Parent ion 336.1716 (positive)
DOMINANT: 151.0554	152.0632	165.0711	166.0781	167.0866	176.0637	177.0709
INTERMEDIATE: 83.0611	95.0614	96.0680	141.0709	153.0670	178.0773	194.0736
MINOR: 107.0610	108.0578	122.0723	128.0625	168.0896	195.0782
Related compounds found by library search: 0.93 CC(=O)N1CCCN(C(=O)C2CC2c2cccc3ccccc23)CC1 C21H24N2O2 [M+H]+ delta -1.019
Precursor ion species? [M+H]+
Anyone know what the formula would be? C20H21N3O2
What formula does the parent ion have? C20H22N3O2+
Annotation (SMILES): Cn1nccc1C(CO)NC(=O)C1CC1c1ccc2ccccc2c1
Name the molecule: rac-(1R,2R)-N-[2-hydroxy-1-(1-methyl-1H-pyrazol-5-yl)ethyl]-2-(naphthalen-2-yl)cyclopropane-1-carboxamide
Instrument: Bruker timsTOF Pro 2
CE: 60 eV
CCS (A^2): 193.5
